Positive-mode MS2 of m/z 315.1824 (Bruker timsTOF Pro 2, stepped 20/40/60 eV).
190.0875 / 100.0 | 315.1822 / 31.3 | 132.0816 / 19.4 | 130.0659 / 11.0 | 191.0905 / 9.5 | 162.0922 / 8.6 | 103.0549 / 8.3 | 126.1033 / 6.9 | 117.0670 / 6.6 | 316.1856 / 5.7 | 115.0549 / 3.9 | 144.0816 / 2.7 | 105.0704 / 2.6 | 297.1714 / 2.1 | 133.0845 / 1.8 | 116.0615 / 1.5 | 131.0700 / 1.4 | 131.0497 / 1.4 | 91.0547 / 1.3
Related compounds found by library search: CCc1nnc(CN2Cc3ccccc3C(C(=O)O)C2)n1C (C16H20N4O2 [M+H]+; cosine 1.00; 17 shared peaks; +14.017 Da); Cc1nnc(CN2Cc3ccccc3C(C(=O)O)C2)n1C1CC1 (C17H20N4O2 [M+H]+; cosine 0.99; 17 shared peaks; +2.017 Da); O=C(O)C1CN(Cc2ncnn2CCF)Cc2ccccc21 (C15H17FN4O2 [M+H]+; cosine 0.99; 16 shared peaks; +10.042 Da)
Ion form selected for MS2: [M+H]+
neutral_monoisotopic_mass: 314.1743
Formula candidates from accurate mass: C10H22N10S (+0.5 ppm), C17H22N4O2 (+2.7 ppm), C14H26ClF3N2 (+4.7 ppm), C12H23ClN8 (+5.4 ppm), C14H28F2O3S (+7.6 ppm); 27 CHNOPSFCl formulas within 10 ppm
Top-ranked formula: C17H22N4O2
Assigned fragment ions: 190.0875 C11H12NO2+; 162.0922 C10H12NO+; 132.0816 C9H10N+; 130.0659 C9H8N+; 103.0549 C8H7+
Proper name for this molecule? 2-{[4-methyl-5-(propan-2-yl)-4H-1,2,4-triazol-3-yl]methyl}-1,2,3,4-tetrahydroisoquinoline-4-carboxylic acid
Report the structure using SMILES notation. CC(C)c1nnc(CN2Cc3ccccc3C(C(=O)O)C2)n1C
